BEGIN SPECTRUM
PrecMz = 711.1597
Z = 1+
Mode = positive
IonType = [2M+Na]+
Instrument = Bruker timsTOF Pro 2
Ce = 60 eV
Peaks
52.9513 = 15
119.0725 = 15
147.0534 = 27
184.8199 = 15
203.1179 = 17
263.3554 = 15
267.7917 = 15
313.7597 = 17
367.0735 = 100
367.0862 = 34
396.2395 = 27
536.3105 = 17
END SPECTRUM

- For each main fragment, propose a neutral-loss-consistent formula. 367.0735 C14H17FN2NaO5S+
- State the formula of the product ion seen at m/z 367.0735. C14H17FN2NaO5S+
- Predicted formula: C14H17FN2O5S
- From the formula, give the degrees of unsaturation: 7
- Assigned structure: Cc1cc(S(=O)(=O)NCC2(CC(N)=O)CC2)cc(C(=O)O)c1F
